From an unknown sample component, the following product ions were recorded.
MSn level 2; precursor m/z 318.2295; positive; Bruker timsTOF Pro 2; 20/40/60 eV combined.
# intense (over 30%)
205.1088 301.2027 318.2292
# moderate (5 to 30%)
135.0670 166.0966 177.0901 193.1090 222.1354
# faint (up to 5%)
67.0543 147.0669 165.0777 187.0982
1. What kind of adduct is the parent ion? [M+H]+
2. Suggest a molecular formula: C17H27N5O
3. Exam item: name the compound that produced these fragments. (3R,5R)-5-(aminomethyl)-1-(6-{[2-(cyclohex-1-en-1-yl)ethyl]amino}pyrimidin-4-yl)pyrrolidin-3-ol
4. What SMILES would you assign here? NCC1CC(O)CN1c1cc(NCCC2=CCCCC2)ncn1
